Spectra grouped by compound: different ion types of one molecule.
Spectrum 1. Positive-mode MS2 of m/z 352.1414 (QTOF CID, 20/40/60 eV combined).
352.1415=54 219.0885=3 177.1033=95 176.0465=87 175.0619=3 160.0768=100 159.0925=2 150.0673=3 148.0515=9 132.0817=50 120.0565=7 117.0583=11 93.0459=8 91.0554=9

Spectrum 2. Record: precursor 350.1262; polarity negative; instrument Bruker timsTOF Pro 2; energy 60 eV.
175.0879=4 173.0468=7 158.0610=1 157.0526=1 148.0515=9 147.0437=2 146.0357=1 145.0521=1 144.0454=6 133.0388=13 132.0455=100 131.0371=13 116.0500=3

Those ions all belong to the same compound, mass 351.1341 from 352.1414 as [M+H]+; 351.1335 from 350.1262 as [M-H]-.
FORMULA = C18H17N5O3
FRAGMENTS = from the [M-H]- precursor, 173.0468 C8H5N4O-; 148.0515 C7H6N3O-; 133.0388 C7H5N2O-; 132.0455 C8H6NO-; 131.0371 C6H3N4-
SMILES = Cn1ncc2c(O)c(C(=O)NCCN3C(=O)Cc4ccccc43)cnc21
